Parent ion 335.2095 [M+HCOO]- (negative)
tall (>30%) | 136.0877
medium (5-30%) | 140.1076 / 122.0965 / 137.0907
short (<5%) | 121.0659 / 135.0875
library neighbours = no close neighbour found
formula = C16H26N4O
precursor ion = C17H27N4O3-
fragments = 140.1076 C8H14NO-, 136.0877 C7H10N3-, 122.0965 C8H12N-, 121.0659 C8H9O-
groups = amide, pyrimidine
smiles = CCc1cc(NCCC(=O)NC2CCCCC2)nc(C)n1
instrument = Bruker timsTOF Pro 2
collision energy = 60 eV
ccs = 198.7
